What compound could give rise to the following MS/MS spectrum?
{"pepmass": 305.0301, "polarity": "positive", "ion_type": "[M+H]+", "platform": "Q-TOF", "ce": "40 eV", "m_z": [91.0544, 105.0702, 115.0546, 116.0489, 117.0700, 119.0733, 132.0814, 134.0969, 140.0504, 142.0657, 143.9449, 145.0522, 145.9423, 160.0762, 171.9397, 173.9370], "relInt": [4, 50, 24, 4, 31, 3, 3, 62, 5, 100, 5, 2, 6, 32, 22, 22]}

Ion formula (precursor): C14H14BrN2O+
Mass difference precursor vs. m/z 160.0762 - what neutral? C4H4BrN
Which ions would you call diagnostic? 91.0544 = benzyl/tropylium
Which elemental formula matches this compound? C14H13BrN2O
RDBE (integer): 9
Substructure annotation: amide, benzene ring, aryl bromide
Please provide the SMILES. c1(Br)c[nH]c(C(=O)N2CCc3ccccc3C2)c1
